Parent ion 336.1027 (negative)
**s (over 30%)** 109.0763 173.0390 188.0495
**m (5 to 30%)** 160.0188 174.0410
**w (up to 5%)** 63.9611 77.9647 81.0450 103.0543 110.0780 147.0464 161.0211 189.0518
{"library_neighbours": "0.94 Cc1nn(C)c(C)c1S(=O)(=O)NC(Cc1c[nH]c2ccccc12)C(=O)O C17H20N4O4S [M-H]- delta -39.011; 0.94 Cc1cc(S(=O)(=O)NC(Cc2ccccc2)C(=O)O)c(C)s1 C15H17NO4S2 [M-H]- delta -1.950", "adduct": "[M-H]-", "candidate_formulas": "C15H19N3O4S (+1.0 ppm), C13H24NO5PS (-3.9 ppm), C20H16FNO3 (-4.3 ppm), C19H11N7 (+7.1 ppm); 67 CHNOPSFCl formulas within 10 ppm", "formula": "C15H19N3O4S", "fragments": "188.0495 C6H10N3O2S-, 173.0390 C6H9N2O2S-, 109.0763 C6H9N2-", "smiles": "N(C(Cc1ccccc1)C(=O)O)S(=O)(=O)c1cn(CC)c(C)n1", "instrument": "Bruker timsTOF Pro 2", "collision_energy": "40 eV", "ccs": "192.9"}
